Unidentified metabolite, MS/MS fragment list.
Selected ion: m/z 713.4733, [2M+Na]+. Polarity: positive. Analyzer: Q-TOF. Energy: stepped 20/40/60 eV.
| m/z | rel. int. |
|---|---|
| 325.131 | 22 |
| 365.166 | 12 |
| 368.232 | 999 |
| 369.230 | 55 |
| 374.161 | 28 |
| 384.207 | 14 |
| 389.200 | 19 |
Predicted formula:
C20H31N3O2
Can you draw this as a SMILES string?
COCC1CCN(C(=O)CCN2CCN(c3ccccc3)CC2)CC1
